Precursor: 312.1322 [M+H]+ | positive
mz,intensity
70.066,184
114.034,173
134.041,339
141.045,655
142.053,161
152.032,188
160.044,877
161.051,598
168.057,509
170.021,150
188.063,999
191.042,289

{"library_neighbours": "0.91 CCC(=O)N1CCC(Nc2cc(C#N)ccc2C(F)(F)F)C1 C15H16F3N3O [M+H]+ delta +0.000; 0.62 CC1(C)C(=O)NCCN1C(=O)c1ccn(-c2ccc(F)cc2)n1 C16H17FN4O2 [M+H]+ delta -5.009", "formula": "C15H16F3N3O", "precursor_ion": "C15H17F3N3O+", "fragments": "191.042 C10H5F2N2+; 170.021 C8H3F3N+; 161.051 C9H6FN2+; 160.044 C9H5FN2+; 142.053 C9H6N2+; 114.034 C8H4N+; 70.066 C4H8N+", "diagnostic_ions": "70.066 = pyrrolinium (proline/pyrrolidine immonium)", "groups": "amide, aniline nitrogen, nitrile, benzene ring, pyrrolidine, trifluoromethyl", "smiles": "CCC(=O)N1CCC(Nc2ccc(C(F)(F)F)c(C#N)c2)C1", "name": "5-[(1-propanoylpyrrolidin-3-yl)amino]-2-(trifluoromethyl)benzonitrile", "instrument": "Bruker timsTOF Pro 2", "collision_energy": "60 eV", "ccs": "172.3"}
